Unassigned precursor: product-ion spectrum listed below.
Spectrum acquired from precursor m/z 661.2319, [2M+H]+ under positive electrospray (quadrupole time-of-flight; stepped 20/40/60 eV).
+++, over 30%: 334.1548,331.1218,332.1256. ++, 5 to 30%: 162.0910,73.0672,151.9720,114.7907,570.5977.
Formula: C19H14N4O2
Rdbe: 15
Smiles: O=C(Nc1nc2ccccc2n1-c1ccccc1)c1cc[nH]c(=O)c1
